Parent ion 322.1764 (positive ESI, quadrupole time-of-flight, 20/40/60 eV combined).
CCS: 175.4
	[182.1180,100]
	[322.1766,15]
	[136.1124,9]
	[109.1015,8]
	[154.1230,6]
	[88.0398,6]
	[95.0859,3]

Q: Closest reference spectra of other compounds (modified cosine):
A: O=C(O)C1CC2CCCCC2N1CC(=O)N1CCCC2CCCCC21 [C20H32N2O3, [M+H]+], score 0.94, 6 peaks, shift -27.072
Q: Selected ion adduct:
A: [M+H]+
Q: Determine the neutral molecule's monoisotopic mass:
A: 321.1689
Q: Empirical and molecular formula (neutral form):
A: C16H23N3O4
Q: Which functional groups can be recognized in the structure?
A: carboxylic acid; amide; tertiary amine; pyrrolidine
Q: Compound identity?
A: 1-{2-[(5-methyl-1,2-oxazol-3-yl)carbamoyl]ethyl}-octahydro-1H-indole-2-carboxylic acid
Q: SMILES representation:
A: Cc1cc(NC(=O)CCN2C(C(=O)O)CC3CCCCC32)no1
